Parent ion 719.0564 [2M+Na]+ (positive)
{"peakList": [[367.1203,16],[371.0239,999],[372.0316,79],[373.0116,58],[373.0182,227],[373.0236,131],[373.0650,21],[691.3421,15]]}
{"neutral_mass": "348.0335", "formula": "C16H13ClN2O3S", "instrument": "Bruker timsTOF Pro 2", "collision_energy": "20 eV", "ccs": "253.8"}
